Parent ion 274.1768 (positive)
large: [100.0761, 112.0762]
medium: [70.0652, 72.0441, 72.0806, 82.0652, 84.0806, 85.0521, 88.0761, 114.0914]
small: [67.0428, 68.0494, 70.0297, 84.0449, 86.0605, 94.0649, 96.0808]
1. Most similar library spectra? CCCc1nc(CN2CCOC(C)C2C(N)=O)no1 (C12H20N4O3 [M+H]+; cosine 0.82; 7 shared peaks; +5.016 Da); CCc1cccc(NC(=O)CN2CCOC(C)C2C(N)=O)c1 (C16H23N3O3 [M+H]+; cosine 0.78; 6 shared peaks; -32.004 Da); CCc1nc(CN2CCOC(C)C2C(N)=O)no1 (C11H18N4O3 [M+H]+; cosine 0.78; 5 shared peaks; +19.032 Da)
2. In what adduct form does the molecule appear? [M+H]+
3. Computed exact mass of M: 273.1689
4. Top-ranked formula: C12H23N3O4
5. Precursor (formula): C12H24N3O4+
6. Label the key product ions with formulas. 112.0762 C6H10NO+; 100.0761 C5H10NO+; 88.0761 C4H10NO+; 85.0521 C4H7NO+; 84.0806 C5H10N+; 82.0652 C5H8N+; 72.0806 C4H10N+; 70.0652 C4H8N+
7. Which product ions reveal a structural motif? 100.0761 = methylene-morpholinium
8. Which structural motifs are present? amide; methoxy; tertiary amine; morpholine
9. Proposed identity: N-(carbamoylmethyl)-3-methoxy-N-[(4-methylmorpholin-2-yl)methyl]propanamide
10. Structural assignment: COCCC(=O)N(CC(N)=O)CC1CN(C)CCO1
11. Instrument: Bruker timsTOF Pro 2
12. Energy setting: 60 eV
13. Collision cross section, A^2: 156.6
